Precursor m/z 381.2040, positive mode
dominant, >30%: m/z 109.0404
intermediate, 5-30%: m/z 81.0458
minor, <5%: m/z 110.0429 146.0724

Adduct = [M+H]+
Candidate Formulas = C11H26FN10O2P (+1.4 ppm), C20H24N6O2 (+1.7 ppm), C12H28N8O4S (+3.4 ppm), C15H22F2N10 (-7.8 ppm), C10H27F3N8O2S (+9.9 ppm); 63 CHNOPSFCl formulas within 10 ppm
Formula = C20H24N6O2
Smiles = Cn1cnc(C(=O)N2CCC(C3OCCC3Nc3ccc(C#N)cn3)CC2)c1
Instrument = Bruker timsTOF Pro 2
Collision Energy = 60 eV
Ccs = 184.7
